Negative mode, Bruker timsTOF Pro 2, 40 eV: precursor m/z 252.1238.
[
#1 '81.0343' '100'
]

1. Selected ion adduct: [M-H]-
2. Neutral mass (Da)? 253.1314
3. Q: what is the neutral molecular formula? C13H19NO4
4. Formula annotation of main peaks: 81.0343 C5H5O-
5. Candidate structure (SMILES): c1coc(C(=O)N(CCC(=O)O)CC(C)C)c1C
